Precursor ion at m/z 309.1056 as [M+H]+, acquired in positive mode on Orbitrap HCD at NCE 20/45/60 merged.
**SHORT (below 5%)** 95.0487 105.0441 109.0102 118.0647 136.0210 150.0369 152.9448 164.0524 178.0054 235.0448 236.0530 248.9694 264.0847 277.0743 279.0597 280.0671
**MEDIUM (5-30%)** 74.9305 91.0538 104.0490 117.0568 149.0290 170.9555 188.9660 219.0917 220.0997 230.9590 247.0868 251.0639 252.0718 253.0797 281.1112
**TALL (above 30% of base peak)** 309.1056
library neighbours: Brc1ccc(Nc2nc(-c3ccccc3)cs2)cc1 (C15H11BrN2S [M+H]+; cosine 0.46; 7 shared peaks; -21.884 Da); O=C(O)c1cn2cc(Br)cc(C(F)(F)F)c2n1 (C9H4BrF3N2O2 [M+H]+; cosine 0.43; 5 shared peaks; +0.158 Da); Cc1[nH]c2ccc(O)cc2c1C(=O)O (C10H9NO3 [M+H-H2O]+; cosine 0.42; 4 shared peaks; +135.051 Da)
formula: C18H16N2OS
fragments: 281.1112 C17H17N2S+, 253.0797 C15H13N2S+, 252.0718 C15H12N2S+, 251.0639 C15H11N2S+, 247.0868 C16H11N2O+, 236.0530 C15H10NS+, 220.0997 C15H12N2+, 219.0917 C15H11N2+
smiles: CCSc1ccc(-c2nn(-c3ccccc3)cc2C=O)cc1
